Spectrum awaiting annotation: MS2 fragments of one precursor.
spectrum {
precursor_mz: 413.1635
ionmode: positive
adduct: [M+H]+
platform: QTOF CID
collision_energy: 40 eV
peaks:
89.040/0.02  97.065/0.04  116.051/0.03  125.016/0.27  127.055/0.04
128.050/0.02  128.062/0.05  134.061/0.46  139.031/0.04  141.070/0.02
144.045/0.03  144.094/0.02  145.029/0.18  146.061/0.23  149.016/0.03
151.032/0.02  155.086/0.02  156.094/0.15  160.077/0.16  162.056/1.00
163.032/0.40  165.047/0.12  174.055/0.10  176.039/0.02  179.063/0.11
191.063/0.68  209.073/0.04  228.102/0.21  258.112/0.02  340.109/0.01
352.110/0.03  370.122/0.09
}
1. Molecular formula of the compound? C23H25ClN2O3
2. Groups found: amide; lactam; benzene ring; aryl chloride
3. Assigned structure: CN1CC(C(=O)NCC2(c3ccc(Cl)cc3)CCOCC2)c2ccccc2C1=O
